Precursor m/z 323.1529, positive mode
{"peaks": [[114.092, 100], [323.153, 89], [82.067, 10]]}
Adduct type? [M+H]+. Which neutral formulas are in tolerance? C9H21F3N4O5 (-2.4 ppm), C17H23ClN2O2 (+2.5 ppm), C9H20FN8O2P (+7.9 ppm), C18H18N4O2 (+8.2 ppm); 38 CHNOPSFCl formulas within 10 ppm. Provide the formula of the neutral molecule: C17H23ClN2O2. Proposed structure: COC1CC(C(=O)NCC2(c3cccc(Cl)c3)CC2)N(C)C1. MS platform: Bruker timsTOF Pro 2. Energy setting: 20 eV. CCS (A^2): 175.0.
